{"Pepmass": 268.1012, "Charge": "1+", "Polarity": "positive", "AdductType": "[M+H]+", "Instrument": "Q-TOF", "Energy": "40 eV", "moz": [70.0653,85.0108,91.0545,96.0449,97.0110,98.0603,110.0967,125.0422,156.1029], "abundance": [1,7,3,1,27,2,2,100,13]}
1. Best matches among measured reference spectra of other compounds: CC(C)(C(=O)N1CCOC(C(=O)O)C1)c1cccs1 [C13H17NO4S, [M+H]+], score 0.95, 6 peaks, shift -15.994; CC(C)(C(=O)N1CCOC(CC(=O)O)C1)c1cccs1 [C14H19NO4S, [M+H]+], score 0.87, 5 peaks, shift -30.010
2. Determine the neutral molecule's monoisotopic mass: 267.0929
3. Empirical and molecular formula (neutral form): C13H17NO3S
4. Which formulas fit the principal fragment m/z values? 156.1029 C8H14NO2+; 125.0422 C7H9S+; 85.0108 C4H5S+
5. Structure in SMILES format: CC(C)(C(=O)N1CCC(C(=O)O)C1)c1cccs1
